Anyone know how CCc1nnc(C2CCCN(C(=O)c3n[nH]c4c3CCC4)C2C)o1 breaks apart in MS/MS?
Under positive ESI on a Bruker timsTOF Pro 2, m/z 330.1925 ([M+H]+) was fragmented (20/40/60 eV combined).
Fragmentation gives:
330.192 <72>(C17H24N5O2+)  196.145 <92>(C10H18N3O+)  179.118 <32>(C10H15N2O+)  153.103 <54>(C8H13N2O+)  140.119 <5>(C7H14N3+)  135.056 <100>(C7H7N2O+)  77.039 <5>(C6H5+)
